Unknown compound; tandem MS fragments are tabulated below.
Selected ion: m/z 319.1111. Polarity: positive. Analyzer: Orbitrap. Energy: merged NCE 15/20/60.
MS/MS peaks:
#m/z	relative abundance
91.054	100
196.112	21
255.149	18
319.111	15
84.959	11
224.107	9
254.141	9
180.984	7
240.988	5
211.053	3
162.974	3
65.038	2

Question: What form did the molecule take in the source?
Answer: [M+H]+
Question: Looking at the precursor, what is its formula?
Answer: C16H19N2O3S+
Question: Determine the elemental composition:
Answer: C16H18N2O3S
Question: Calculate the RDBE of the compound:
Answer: 9
Question: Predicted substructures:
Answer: amide, aniline nitrogen, sulfonamide, benzene ring
Question: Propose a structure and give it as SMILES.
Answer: CNC(=O)Cc1ccc(NS(=O)(=O)Cc2ccccc2)cc1
